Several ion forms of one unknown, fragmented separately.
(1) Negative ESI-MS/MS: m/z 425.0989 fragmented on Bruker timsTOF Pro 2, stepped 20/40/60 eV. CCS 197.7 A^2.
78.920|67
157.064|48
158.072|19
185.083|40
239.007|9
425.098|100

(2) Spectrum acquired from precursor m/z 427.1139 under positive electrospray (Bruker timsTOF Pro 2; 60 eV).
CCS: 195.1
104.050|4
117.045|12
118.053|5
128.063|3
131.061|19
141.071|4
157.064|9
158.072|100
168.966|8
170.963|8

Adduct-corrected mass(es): 426.1062 from 425.0989 as [M-H]-, 426.1066 from 427.1139 as [M+H]+.
Formula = C21H23BrN4O
Fragments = from the [M-H]- precursor, 239.007 C11H12BrO-, 185.083 C10H9N4-, 158.072 C9H8N3-, 157.064 C11H9O-, 78.920 Br-
Smiles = Brc1ccc(C2(CNC(c3cccnc3)c3ncc[nH]3)CCOCC2)cc1
Name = {[4-(4-bromophenyl)oxan-4-yl]methyl}[(1H-imidazol-2-yl)(pyridin-3-yl)methyl]amine
